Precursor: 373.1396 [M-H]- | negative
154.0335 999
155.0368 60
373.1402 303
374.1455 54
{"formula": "C20H23FN2O2S", "fragments": "154.0335 C7H8NOS-", "groups": "amide, benzene ring, thiophene, aryl fluoride", "smiles": "c1(C2(CNC(=O)c3ccc(CNC(C)=O)s3)CCCC2)ccc(F)cc1", "name": "5-(acetamidomethyl)-N-{[1-(4-fluorophenyl)cyclopentyl]methyl}thiophene-2-carboxamide", "instrument": "Bruker timsTOF Pro 2", "collision_energy": "20 eV", "ccs": "198.7"}
